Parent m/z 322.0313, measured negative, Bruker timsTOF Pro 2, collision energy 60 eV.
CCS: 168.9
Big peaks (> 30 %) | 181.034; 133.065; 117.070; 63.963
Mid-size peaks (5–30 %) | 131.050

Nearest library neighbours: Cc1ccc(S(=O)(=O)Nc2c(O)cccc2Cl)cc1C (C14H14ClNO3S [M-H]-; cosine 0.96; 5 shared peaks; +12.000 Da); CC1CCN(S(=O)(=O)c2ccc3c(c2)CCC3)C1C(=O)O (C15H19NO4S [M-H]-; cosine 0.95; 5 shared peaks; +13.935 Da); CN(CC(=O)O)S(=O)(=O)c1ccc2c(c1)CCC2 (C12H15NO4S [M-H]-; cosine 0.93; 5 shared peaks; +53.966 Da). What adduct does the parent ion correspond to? [M-H]-. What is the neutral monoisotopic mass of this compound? 323.0383. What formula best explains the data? C15H14ClNO3S. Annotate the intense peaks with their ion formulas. 181.034 C9H9O2S-; 117.070 C9H9-; 63.963 O2S-. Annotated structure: c1ccc(O)c(NS(=O)(=O)c2ccc3c(c2)CCC3)c1Cl. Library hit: N-(2-chloro-6-hydroxyphenyl)-2,3-dihydro-1H-indene-5-sulfonamide.
